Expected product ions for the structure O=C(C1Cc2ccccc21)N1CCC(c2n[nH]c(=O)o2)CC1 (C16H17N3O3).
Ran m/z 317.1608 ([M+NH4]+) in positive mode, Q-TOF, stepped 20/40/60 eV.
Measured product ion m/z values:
80.0502 / 8.9
108.0453 / 26.8
136.0404 / 52.8
139.0878 / 29.1
165.1035 / 36.2
192.0777 / 2.0
208.1091 / 9.6
275.1502 / 2.1
317.1612 / 100.0
